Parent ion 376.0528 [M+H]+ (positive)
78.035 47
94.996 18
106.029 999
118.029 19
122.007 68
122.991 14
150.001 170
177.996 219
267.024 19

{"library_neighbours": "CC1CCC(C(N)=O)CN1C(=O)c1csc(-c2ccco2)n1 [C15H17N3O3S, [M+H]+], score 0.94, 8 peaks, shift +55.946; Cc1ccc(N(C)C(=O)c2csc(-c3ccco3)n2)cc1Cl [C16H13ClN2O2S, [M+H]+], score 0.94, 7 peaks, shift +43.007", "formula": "C17H14ClN3O3S", "smiles": "CN(C)C(=O)c1ccc(Cl)c(NC(=O)c2csc(-c3ccco3)n2)c1", "instrument": "Bruker timsTOF Pro 2", "collision_energy": "60 eV", "ccs": "189.5"}
